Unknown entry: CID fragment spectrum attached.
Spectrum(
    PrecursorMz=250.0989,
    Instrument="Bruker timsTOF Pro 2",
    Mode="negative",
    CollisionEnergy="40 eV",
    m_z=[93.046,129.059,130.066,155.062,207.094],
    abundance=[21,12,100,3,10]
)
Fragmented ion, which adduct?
[M-H]-
Exact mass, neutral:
251.1059
For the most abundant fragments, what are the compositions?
130.066 C9H8N-; 129.059 C9H7N-; 93.046 C5H5N2-
Elemental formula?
C15H13N3O
Propose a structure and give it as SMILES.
c1cc(C)cc2[nH]c(C(=O)Nc3ccncc3)cc12
What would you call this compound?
6-methyl-N-(pyridin-4-yl)-1H-indole-2-carboxamide
